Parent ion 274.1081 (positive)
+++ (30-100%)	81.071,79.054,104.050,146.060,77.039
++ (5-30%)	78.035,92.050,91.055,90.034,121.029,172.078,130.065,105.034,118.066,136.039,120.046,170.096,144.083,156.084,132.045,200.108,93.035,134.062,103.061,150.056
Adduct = [M+H]+
Neutral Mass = 273.1001
Formula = C15H15NO4
Groups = carboxylic acid, imide, benzene ring
Smiles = O=C(O)c1cccc(N2C(=O)C3CCCCC3C2=O)c1
Instrument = Bruker timsTOF Pro 2
Collision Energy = 60 eV
Ccs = 163.5
